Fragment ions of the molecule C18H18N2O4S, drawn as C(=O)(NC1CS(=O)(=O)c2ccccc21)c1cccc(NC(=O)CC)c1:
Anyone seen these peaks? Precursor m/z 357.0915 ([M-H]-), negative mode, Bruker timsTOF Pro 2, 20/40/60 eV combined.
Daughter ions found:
> 30 %	293.130,357.092
5–30 %	134.060,148.076,190.087,191.082,237.103,339.081
≤ 5 %	92.051,116.050,119.050,135.056,144.045,168.081,263.119
